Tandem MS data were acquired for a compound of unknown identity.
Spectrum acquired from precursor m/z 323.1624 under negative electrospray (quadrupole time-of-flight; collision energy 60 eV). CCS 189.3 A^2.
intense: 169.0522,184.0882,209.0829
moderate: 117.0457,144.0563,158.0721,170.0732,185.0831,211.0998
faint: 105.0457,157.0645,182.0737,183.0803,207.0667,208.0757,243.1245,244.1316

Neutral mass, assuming [M-H]-: 323.1624 + 1.0073 = 324.1697 Da.
A 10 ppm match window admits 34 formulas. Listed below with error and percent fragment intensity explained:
C17H20N6O -0.6 ppm, 100%
C14H29FN2OS2 -2.6 ppm, 66%
C16H24N2O5 +3.6 ppm, 94%
C17H25FN2OS +7.8 ppm, 100%
Tie-break: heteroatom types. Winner C17H20N6O (-0.6 ppm, RDBE 11); runner-up C17H25FN2OS needs more element kinds.
MS2 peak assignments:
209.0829 C12H9N4-, loss of C5H10N2O
184.0882 C11H10N3-, loss of C6H9N3O
169.0522 C9H5N4-, loss of C8H14N2O
158.0721 C9H8N3-, loss of C8H11N3O
117.0457 C7H5N2-, loss of C10H14N4O
Each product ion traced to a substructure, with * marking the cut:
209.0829 *C1CC(c2nc(-c3cccnc3)c[nH]2)N(*)C1
158.0721 *C(*)c1nc(-c2cccnc2)c[nH]1
The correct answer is 3-{2-[(2S,4R)-4-methoxy-1-[(1H-pyrazol-5-yl)methyl]pyrrolidin-2-yl]-1H-imidazol-4-yl}pyridine, C17H20N6O, SMILES COC1CC(c2nc(-c3cccnc3)c[nH]2)N(Cc2ccn[nH]2)C1.
